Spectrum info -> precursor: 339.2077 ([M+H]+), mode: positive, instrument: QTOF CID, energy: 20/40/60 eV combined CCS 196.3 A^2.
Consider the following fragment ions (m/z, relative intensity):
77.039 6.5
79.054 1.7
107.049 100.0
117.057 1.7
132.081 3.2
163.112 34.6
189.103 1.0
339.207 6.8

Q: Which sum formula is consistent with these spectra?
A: C21H26N2O2
Q: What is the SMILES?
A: CC(C)COc1ccc(CNC(=O)C2CCCc3cccnc32)cc1
